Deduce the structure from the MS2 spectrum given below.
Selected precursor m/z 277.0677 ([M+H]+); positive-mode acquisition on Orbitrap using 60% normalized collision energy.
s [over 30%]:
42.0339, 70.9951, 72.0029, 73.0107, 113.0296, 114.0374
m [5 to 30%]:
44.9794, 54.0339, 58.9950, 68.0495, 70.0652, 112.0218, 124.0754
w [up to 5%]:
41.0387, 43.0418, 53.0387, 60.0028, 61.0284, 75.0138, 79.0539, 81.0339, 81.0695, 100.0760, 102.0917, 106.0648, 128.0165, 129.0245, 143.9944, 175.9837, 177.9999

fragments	129.0245 C5H7NOS+; 114.0374 C5H8NS+; 113.0296 C5H7NS+; 112.0218 C5H6NS+; 70.0652 C4H8N+; 68.0495 C4H6N+; 54.0339 C3H4N+; 42.0339 C2H4N+
formula	C10H16N2O3S2
rdbe	4
smiles	COC1CCN(S(=O)(=O)c2sc(C)nc2C)C1
